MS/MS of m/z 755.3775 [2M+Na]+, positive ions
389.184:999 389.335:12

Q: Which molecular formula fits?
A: C22H26N2O3
Q: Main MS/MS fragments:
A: 389.184 C22H26N2NaO3+
Q: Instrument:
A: Bruker timsTOF Pro 2
Q: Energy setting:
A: 40 eV
Q: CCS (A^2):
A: 285.6
